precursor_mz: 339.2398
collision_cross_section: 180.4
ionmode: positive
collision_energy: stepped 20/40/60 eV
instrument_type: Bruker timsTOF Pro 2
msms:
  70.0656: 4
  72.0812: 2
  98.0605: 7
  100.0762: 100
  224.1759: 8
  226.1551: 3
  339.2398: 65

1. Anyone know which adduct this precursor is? [M+H]+
2. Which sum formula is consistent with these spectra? C17H30N4O3
3. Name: 2-(morpholin-4-yl)-1-{4-[2-oxo-2-(piperidin-1-yl)ethyl]piperazin-1-yl}ethan-1-one
4. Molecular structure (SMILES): O=C(CN1CCN(C(=O)CN2CCOCC2)CC1)N1CCCCC1
